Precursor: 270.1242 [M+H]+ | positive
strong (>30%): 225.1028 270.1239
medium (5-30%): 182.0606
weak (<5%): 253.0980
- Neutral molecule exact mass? 269.1164
- Molecular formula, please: C15H15N3O2
- Main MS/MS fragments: 253.0980 C15H13N2O2+, 225.1028 C14H13N2O+, 182.0606 C12H8NO+
- Tentative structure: CC(NC(=O)c1cncc(-c2ccccc2)c1)C(N)=O
- Instrument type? Bruker timsTOF Pro 2
- Energy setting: 20 eV
- Collision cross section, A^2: 169.8
